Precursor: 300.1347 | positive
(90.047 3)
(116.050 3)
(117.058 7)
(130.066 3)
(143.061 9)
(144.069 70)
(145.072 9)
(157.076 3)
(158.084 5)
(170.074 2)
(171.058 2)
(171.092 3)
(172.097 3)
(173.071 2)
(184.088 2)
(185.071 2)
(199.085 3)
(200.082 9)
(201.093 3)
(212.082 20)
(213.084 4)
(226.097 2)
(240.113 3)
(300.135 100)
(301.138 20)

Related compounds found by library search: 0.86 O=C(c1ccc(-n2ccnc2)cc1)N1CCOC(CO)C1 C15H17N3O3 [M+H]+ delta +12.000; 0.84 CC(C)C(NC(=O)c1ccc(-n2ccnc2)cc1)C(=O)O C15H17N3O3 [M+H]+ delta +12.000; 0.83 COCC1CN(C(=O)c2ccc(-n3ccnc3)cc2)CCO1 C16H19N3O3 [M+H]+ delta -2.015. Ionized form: [M+H]+. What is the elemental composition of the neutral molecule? C16H17N3O3. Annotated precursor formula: C16H18N3O3+. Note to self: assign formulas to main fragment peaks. 212.082 C12H10N3O+, 144.069 C9H8N2+, 143.061 C9H7N2+. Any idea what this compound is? methyl 2-{N-cyclopropyl-1-[4-(1H-imidazol-1-yl)phenyl]formamido}acetate. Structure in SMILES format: COC(=O)CN(C(=O)c1ccc(-n2ccnc2)cc1)C1CC1. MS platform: Bruker timsTOF Pro 2. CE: stepped 20/40/60 eV. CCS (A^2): 179.7.
